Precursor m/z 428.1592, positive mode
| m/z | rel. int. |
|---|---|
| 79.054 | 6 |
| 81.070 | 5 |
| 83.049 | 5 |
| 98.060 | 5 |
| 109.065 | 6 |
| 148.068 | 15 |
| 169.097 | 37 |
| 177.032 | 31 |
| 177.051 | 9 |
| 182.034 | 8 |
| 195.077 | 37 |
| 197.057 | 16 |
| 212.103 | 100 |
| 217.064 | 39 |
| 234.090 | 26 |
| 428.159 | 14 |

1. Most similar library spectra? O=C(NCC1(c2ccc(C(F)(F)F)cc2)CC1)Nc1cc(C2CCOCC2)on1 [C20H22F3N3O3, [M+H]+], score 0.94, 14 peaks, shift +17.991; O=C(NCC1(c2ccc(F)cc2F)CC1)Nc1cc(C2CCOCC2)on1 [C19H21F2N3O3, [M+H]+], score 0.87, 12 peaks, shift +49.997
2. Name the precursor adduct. [M+H]+
3. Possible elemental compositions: C20H21F4N3O3 (0.0 ppm), C19H22N7O3P (-0.6 ppm), C17H31ClNO7P (-1.7 ppm), C17H22F5N3O4 (-2.6 ppm), C18H26F4NO4P (-3.8 ppm); 89 CHNOPSFCl formulas within 5 ppm
4. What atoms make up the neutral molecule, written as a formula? C20H21F4N3O3
5. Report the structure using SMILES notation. O=C(NCC1(c2cc(F)cc(C(F)(F)F)c2)CC1)Nc1cc(C2CCOCC2)on1
6. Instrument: Orbitrap ID-X
7. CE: merged NCE 20/30/60
